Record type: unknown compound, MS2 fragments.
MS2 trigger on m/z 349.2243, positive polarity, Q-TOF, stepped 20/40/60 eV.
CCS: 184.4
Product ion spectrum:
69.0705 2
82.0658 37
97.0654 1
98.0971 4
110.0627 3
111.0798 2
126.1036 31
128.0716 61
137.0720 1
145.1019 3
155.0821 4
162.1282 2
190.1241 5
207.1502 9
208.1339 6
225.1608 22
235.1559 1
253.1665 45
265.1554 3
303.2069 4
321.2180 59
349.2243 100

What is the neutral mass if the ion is [M+H]+? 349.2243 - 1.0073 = 348.2170 Da.
Tolerance 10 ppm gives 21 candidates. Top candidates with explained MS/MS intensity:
C11H28N10OS +0.6 ppm, 74%
C15H29FN4O4 -0.7 ppm, 74%
C18H28N4O3 +2.5 ppm, 99%
C12H29N8O2P +5.5 ppm, 96%
C11H25FN10O2 +7.0 ppm, 98%
Result: C18H28N4O3 explains the most MS/MS signal at +2.5 ppm, RDBE 7.
Annotated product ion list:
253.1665 C12H21N4O2+, loss of C6H8O
208.1339 C12H18NO2+, loss of C6H11N3O
128.0716 C6H10NO2+, loss of C12H19N3O
126.1036 C6H12N3+, loss of C12H17NO3
82.0658 C5H8N+, loss of C13H21N3O3
Name: (3S,4R)-3-(4-tert-butyl-1H-1,2,3-triazol-1-yl)-4-cyclopentaneamidocyclopentane-1-carboxylic acid; Formula: C18H28N4O3; SMILES: CC(C)(C)c1cn(C2CC(C(=O)O)CC2NC(=O)C2CCCC2)nn1
